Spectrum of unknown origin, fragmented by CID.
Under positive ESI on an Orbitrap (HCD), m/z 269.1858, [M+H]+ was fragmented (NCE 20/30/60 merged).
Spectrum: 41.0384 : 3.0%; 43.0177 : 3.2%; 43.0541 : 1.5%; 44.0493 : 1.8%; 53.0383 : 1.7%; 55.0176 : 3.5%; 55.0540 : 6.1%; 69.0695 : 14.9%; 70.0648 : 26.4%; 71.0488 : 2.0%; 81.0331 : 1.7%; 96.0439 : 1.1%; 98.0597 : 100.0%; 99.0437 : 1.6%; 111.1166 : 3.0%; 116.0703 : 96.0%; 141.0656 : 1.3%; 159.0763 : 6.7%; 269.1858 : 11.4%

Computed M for [M+H]+: 269.1858 - 1.0073 = 268.1785
Exam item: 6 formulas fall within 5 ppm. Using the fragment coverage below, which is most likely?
C12H26F2N2S +0.2 ppm, 23%
C14H24N2O3 -0.6 ppm, 100%
C8H25N6O2P +3.2 ppm, 57%
Going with C14H24N2O3 here - most fragments fit it, -0.6 ppm off, RDBE 4.
Main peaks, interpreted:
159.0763 C6H11N2O3+, loss of C8H14
116.0703 C5H10NO2+, loss of C9H15NO
98.0597 C5H8NO+, loss of C9H17NO2
70.0648 C4H8N+, loss of C10H17NO3
69.0695 C5H9+, loss of C9H16N2O3
55.0540 C4H7+, loss of C10H18N2O3
55.0176 C3H3O+, loss of C11H22N2O2
Proposed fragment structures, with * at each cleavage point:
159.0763 *NC(=O)NC1CC(C(=O)O)C1
116.0703 *NC1CC(C(=O)O)C1
70.0648 *NC1CC(*)C1
69.0695 *CCCCC*
Final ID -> CC(NC(=O)NC1CC(C(=O)O)C1)C1CCCCC1 | C14H24N2O3
